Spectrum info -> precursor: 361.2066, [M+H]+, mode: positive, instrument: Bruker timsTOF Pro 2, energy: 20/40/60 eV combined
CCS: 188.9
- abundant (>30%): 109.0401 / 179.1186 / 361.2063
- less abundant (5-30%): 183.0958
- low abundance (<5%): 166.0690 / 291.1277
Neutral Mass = 360.1984
Formula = C19H28N4OS
Smiles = CCC(CC)n1nc(C(=O)N2CCC(c3ncc(C)s3)CC2)cc1C
